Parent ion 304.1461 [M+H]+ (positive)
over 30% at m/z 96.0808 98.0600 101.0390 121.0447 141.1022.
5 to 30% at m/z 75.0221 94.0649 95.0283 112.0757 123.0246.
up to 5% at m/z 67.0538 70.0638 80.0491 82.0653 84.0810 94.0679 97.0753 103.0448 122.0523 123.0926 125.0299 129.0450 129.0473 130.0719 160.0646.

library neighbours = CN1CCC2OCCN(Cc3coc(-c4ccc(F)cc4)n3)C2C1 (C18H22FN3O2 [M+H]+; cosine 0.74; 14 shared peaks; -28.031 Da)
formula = C16H18FN3O2
diagnostic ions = 84.0810 = tetrahydropyridinium (piperidine type)
name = 1-{[5-(4-fluorophenyl)-1,3-oxazol-2-yl]methyl}piperidine-4-carboxamide
smiles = NC(=O)C1CCN(Cc2ncc(-c3ccc(F)cc3)o2)CC1
instrument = Bruker timsTOF Pro 2
collision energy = 60 eV
ccs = 174.7
